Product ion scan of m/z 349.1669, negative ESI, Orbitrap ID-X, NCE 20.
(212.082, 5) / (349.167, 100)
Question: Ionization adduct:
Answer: [M-H]-
Question: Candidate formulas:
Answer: C20H22N4O2 (-0.3 ppm), C12H24ClFN8O (-1.1 ppm), C12H26N6O4S (+1.6 ppm), C17H23FN4O3 (-3.5 ppm); 23 CHNOPSFCl formulas within 5 ppm
Question: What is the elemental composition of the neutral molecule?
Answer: C20H22N4O2
Question: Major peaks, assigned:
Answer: 212.082 C12H10N3O-
Question: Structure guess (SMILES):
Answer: O=C(Nc1cccnc1)c1ccc(NC(=O)C2CC23CCNCC3)cc1
